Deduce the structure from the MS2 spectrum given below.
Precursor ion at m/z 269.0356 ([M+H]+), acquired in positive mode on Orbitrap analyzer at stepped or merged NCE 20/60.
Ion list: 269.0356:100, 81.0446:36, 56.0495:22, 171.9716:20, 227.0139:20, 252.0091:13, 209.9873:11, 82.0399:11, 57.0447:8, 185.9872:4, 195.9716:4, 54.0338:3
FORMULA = C11H10Cl2N4
GROUPS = aniline nitrogen; benzene ring; pyrimidine; aryl chloride
SMILES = CNc1cc(-c2cccc(Cl)c2Cl)nc(N)n1
